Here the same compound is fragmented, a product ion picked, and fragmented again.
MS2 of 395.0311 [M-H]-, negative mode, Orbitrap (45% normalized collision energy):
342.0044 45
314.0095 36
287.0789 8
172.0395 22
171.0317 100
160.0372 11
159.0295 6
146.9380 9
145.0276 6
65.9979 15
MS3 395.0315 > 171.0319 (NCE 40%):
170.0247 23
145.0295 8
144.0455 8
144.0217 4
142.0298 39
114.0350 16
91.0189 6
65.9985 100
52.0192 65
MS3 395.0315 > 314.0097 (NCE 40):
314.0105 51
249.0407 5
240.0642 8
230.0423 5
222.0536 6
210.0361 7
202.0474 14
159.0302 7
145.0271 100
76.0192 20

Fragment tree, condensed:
C17H10F3N2O4S- -(C7H5F3NO2S)-> C10H5NO2-
FORMULA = C17H11F3N2O4S
NAME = N-[3-(trifluoromethyl)phenyl]-4H-chromeno[3,4-d][1,2]oxazole-8-sulfonamide
SMILES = O1Cc2cnoc2-c2cc(S(=O)(=O)Nc3cccc(C(F)(F)F)c3)ccc21
